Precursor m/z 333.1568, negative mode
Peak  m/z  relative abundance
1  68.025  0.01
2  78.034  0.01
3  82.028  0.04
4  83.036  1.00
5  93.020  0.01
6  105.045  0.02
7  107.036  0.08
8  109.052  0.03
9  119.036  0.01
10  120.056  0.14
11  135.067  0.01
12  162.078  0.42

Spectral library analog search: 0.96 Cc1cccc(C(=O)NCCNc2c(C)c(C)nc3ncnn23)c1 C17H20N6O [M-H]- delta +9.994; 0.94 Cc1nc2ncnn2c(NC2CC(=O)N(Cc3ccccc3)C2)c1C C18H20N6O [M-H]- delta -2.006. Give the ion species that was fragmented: [M-H]-. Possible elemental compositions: C17H18N8 (-4.1 ppm), C14H27N2O5P (-5.0 ppm), C15H25F2N2O2P (+5.7 ppm), C12H26N6OS2 (+9.4 ppm), C16H23ClN6 (-9.6 ppm); 33 CHNOPSFCl formulas within 10 ppm. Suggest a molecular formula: C17H18N8. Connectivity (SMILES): Cc1nc2ncnn2c(NCc2ccccc2Cn2cncn2)c1C. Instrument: Bruker timsTOF Pro 2. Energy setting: 60 eV. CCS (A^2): 181.9.
